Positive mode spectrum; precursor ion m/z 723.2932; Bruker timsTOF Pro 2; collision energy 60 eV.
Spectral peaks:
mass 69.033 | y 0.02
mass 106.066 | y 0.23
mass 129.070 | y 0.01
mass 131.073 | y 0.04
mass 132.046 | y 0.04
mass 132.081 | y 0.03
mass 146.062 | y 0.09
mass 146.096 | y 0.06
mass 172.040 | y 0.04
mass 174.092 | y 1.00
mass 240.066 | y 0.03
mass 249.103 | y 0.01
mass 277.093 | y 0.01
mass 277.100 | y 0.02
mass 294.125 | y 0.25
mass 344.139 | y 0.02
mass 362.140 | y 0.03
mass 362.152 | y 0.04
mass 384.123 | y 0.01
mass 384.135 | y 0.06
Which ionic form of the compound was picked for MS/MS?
[2M+H]+
Write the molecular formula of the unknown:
C21H19N3O3
Putative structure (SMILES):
O=C(NCc1cccc(NC(=O)C2CC2)c1)c1cc2ccccc2c(=O)[nH]1
